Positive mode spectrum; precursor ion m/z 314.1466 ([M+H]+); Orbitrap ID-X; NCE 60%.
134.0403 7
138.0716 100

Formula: C18H17F2N3
Smiles: N#Cc1ccc(CN2CCN(c3ccccc3F)CC2)c(F)c1
Name: 3-fluoro-4-{[4-(2-fluorophenyl)piperazin-1-yl]methyl}benzonitrile
